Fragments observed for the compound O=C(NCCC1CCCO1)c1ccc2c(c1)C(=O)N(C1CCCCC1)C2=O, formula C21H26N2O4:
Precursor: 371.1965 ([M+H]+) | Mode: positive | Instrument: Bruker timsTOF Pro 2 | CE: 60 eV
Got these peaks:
Peak m/z | height | label
75.0235 | 6 | C6H3+
79.0546 | 6 | C6H7+
81.0707 | 4 | C6H9+
103.0182 | 59 | C7H3O+
146.0242 | 31 | C8H4NO2+
173.0349 | 7 | C9H5N2O2+
174.0201 | 100 | C9H4NO3+
256.0979 | 9 | C15H14NO3+
CCS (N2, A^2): 199.8
